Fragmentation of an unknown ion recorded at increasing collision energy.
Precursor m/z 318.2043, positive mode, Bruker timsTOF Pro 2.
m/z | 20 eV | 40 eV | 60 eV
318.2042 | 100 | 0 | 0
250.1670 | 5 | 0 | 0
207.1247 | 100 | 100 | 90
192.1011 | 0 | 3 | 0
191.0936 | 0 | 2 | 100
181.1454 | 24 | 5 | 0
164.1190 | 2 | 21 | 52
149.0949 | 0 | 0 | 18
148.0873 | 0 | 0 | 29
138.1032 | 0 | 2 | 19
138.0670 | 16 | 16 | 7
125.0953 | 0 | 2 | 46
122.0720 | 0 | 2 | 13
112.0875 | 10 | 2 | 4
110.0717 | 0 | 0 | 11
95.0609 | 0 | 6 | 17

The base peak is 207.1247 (C10H15N4O+) when the collision energy is low and 191.0936 (C9H11N4O+) when it is high.
Adduct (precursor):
[M+H]+
Peak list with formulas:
207.1247 C10H15N4O+, 191.0936 C9H11N4O+, 181.1454 C9H17N4+, 164.1190 C9H14N3+, 148.0873 C8H10N3+, 138.1032 C7H12N3+, 138.0670 C6H8N3O+, 122.0720 C6H8N3+
Elemental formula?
C15H23N7O
Canonical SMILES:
CC(C)c1nc2n(n1)CC(NC(=O)NCCn1cccn1)CC2
